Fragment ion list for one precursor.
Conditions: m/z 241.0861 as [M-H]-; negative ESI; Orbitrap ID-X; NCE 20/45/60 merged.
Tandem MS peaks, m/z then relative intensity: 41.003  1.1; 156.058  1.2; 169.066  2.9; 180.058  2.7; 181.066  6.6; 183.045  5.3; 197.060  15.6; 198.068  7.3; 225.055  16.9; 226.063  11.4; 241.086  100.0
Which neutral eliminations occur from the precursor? CH3 (a methyl radical) to 226.063
Which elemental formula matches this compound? C15H14O3
Please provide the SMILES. COc1cc(O)cc(C=Cc2cccc(O)c2)c1
Compound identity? Thunalbene
